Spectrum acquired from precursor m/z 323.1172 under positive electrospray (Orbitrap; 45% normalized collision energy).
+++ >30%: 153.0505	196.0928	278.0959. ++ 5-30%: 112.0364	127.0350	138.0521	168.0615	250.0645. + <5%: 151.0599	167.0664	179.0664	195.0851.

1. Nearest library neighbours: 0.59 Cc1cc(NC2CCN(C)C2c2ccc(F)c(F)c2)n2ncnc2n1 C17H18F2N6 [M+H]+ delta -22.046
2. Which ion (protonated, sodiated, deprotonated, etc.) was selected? [M+H]+
3. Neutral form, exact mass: 322.1105
4. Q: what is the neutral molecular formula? C14H15F5N2O
5. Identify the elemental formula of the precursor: C14H16F5N2O+
6. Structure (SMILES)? FC(F)(F)CN1CC(c2cccc(F)c2F)CCC(N)C1=O
